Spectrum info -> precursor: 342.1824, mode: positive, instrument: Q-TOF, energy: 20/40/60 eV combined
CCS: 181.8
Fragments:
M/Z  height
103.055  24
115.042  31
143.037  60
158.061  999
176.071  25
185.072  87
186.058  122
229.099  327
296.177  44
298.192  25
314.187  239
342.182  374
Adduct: [M+H]+. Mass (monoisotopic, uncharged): 341.1739. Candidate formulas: C10H25FN7O3P (+3.1 ppm), C9H21F6N7 (-3.3 ppm), C19H23N3O3 (+3.5 ppm), C15H27F3NO2P (+5.8 ppm), C19H26ClF2N (+8.6 ppm); 41 CHNOPSFCl formulas within 10 ppm. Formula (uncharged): C19H23N3O3. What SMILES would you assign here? COc1ccc2nc(C(=O)N3CCNC(=O)C3CC(C)C)ccc2c1. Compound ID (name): 4-(6-methoxyquinoline-2-carbonyl)-3-(2-methylpropyl)piperazin-2-one.
